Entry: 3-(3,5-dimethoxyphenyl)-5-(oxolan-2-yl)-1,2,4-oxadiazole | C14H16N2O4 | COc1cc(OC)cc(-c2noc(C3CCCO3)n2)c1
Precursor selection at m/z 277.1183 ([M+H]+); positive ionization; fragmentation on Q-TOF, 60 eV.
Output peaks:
strong (>30%): 71.0494
medium (5-30%): 79.0190 107.0130 115.0547 122.0371
weak (<5%): 74.0137 77.0375 79.0531 81.0726 82.0655 90.0467 91.0572 92.0270 94.0394 105.0675 106.0278 117.0725 121.0379 132.0448 179.0853
